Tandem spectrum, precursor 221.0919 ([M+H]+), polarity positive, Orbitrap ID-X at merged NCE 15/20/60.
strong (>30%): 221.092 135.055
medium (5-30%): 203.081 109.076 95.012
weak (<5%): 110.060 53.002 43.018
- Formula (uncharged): C11H12N2O3
- Inferred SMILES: Cc1cc(NC(=O)C2(C(=O)O)CC2)ccn1
